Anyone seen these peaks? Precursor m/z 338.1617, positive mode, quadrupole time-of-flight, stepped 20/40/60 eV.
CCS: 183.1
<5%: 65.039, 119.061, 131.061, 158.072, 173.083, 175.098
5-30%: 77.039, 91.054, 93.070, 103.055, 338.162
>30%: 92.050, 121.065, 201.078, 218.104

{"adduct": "[M+H]+", "formula": "C18H19N5O2", "smiles": "n1(Cc2ccccn2)cc(NC(=O)NC(C)c2cccc(O)c2)cn1"}
